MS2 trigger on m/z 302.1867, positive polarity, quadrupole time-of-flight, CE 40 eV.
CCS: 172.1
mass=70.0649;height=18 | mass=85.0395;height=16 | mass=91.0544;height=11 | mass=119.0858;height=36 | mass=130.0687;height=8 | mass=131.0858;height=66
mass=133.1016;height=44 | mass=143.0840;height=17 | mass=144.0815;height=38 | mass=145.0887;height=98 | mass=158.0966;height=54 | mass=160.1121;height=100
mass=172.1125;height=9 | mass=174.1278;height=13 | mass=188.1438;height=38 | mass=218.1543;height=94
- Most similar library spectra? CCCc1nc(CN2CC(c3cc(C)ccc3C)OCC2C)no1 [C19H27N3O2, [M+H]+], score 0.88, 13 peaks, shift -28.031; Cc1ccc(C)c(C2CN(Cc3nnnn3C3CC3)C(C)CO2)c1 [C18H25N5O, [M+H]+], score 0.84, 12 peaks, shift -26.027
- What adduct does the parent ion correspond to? [M+H]+
- Neutral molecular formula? C17H23N3O2
- Fragmentation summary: 218.1543 C14H20NO+, 188.1438 C13H18N+, 160.1121 C11H14N+, 158.0966 C11H12N+, 145.0887 C10H11N+, 144.0815 C10H10N+, 133.1016 C10H13+, 131.0858 C10H11+
- Anyone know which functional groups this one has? tertiary amine, benzene ring, morpholine
- SMILES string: Cc1ccc(C)c(C2CN(Cc3nnc(C)o3)C(C)CO2)c1
- Name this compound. 2-(2,5-dimethylphenyl)-5-methyl-4-[(5-methyl-1,3,4-oxadiazol-2-yl)methyl]morpholine
